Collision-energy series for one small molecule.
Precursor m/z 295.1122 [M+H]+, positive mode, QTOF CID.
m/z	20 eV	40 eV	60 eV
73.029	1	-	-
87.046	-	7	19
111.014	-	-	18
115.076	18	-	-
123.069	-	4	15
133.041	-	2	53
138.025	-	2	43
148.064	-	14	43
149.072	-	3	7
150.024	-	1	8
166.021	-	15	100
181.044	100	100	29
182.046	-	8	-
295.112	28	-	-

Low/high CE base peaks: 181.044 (C8H9N2OS+) / 166.021 (C7H6N2OS+).
Q: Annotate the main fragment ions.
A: 181.044 C8H9N2OS+, 166.021 C7H6N2OS+, 148.064 C8H8N2O+, 138.025 C6H6N2S+, 133.041 C7H5N2O+, 115.076 C6H11O2+, 87.046 C4H7O2+
Q: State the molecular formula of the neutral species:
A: C14H18N2O3S
Q: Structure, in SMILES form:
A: c1(SCCC2OCCCO2)nc2ccc(OC)cc2[nH]1
